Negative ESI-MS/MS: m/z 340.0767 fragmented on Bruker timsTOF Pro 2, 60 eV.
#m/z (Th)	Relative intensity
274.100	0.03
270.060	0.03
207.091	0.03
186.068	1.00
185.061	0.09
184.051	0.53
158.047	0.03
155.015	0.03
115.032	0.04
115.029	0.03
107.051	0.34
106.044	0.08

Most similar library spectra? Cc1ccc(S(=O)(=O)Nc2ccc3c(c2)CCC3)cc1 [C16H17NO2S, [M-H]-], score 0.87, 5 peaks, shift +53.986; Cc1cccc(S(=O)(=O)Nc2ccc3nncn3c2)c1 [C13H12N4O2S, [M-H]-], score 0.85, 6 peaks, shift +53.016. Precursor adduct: [M-H]-. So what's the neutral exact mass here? 341.0834. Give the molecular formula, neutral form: C17H15N3O3S. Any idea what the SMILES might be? Cc1cccc(S(=O)(=O)Nc2cccc(-c3ccc(=O)[nH]n3)c2)c1. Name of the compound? 3-methyl-N-[3-(6-oxo-1,6-dihydropyridazin-3-yl)phenyl]benzene-1-sulfonamide.
